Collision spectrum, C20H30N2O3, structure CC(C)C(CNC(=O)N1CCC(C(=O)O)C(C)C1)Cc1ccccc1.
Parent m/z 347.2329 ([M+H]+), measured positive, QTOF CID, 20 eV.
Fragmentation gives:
tall (over 30%): 144.103; 347.233
medium (5 to 30%): 126.092; 170.082
short (up to 5%): 98.097; 178.160
Ion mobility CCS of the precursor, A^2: 184.2
